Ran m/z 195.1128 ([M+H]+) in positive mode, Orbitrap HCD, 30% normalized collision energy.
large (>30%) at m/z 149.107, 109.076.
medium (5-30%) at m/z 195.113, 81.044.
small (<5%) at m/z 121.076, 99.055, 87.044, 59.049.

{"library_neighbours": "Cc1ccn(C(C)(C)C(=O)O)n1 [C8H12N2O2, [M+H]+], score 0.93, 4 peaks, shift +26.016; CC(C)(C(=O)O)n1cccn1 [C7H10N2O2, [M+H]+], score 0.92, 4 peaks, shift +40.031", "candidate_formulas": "C10H14N2O2 (0.0 ppm), C5H15ClN6 (+4.4 ppm)", "formula": "C10H14N2O2", "groups": "carboxylic acid, pyrazole", "smiles": "CC(C)(C(=O)O)n1ccc(C2CC2)n1"}
